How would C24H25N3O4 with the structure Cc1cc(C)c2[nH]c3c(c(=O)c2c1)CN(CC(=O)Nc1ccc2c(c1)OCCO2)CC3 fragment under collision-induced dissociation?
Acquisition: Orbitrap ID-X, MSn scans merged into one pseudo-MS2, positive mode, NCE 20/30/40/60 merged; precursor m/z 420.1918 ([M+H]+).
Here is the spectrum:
```
136.052 21.4 (C8H8O2+)
156.081 24.8 (C11H10N+)
157.088 34.5 (C11H11N+)
164.070 100.0 (C9H10NO2+)
168.081 21.9 (C12H10N+)
169.089 17.0 (C12H11N+)
172.112 52.3 (C12H14N+)
197.083 33.9 (C13H11NO+)
200.107 83.0 (C13H14NO+)
212.107 84.5 (C14H14NO+)
241.133 62.4 (C15H17N2O+)
420.191 35.6 (C24H26N3O4+)
```
